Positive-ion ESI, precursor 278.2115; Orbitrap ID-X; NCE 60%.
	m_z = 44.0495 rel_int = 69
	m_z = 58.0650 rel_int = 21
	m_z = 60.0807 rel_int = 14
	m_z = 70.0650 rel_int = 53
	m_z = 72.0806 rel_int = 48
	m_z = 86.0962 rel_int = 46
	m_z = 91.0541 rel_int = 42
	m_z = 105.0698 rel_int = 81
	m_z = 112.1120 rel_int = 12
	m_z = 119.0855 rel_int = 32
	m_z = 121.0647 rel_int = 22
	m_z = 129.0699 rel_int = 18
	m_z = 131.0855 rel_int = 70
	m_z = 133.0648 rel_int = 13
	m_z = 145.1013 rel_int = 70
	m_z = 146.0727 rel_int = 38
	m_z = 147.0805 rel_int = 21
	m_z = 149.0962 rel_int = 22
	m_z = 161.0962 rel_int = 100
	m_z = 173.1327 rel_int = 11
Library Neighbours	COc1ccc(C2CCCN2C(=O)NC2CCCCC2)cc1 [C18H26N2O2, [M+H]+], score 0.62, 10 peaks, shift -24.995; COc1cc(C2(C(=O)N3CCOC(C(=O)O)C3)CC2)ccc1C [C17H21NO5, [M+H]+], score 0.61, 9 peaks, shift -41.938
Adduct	[M+H]+
Neutral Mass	277.2042
Candidate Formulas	C17H27NO2 (+0.2 ppm), C10H27N7S (-2.3 ppm), C12H28ClN5 (+3.2 ppm), C14H28FNO3 (-4.0 ppm)
Formula	C17H27NO2
Smiles	Cc1ccc(OCC(O)C(C)NC(C)C)c2c1CCC2
Name	Zenidolol
